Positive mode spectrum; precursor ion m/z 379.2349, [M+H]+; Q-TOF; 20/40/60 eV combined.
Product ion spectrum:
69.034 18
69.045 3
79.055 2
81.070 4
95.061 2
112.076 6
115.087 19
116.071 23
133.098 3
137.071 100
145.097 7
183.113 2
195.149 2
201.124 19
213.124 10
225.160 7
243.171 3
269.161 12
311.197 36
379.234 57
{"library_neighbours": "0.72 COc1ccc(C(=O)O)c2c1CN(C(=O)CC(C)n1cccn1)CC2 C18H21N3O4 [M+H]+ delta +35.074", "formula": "C19H30N4O4", "fragments": "311.197 C16H27N2O4+, 137.071 C7H9N2O+, 116.071 C5H10NO2+", "smiles": "COCC(=O)N1CCN(C(=O)CC(C)n2cccn2)CCC12CCOCC2"}
